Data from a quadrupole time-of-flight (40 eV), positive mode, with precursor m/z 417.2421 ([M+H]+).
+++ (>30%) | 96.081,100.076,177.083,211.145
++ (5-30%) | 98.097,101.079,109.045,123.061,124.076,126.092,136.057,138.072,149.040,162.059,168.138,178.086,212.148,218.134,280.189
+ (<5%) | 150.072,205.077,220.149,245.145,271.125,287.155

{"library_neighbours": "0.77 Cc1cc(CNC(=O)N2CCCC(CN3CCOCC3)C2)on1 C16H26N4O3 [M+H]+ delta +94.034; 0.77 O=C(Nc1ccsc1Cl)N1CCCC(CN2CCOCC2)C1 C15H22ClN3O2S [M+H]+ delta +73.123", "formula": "C21H29FN6O2", "precursor_ion": "C21H30FN6O2+", "fragments": "211.145 C11H19N2O2+; 100.076 C5H10NO+; 96.081 C6H10N+", "diagnostic_ions": "109.045 = fluorobenzyl; 100.076 = methylene-morpholinium", "smiles": "Cc1nnnn1C(Cc1ccc(F)cc1)C(=O)N1CCC(CN2CCOCC2)CC1"}
